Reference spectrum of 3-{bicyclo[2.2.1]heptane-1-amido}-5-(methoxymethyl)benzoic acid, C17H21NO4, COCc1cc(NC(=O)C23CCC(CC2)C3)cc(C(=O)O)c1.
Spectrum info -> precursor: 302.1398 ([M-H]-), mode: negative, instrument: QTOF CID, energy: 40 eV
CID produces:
peak 138.092 / 86.6; peak 226.124 / 13.8; peak 227.131 / 21.1; peak 228.140 / 12.0; peak 258.151 / 100.0
